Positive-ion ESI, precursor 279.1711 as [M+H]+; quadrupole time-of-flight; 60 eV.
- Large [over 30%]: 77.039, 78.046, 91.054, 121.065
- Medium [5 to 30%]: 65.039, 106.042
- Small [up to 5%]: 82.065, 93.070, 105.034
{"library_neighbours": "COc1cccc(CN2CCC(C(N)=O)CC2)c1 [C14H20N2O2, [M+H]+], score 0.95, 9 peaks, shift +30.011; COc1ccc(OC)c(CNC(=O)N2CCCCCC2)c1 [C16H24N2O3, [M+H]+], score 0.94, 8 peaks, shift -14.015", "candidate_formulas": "C12H23FN2O4 (-1.3 ppm), C15H22N2O3 (+2.8 ppm), C13H27O4P (-3.1 ppm), C13H19FN6 (-6.1 ppm), C8H19FN8O2 (+8.4 ppm); 13 CHNOPSFCl formulas within 10 ppm", "formula": "C15H22N2O3", "fragments": "121.065 C8H9O+; 106.042 C7H6O+; 91.054 C7H7+; 78.046 C6H6+; 77.039 C6H5+; 65.039 C5H5+", "smiles": "COCC1(C(N)=O)CCCN1Cc1cccc(OC)c1"}
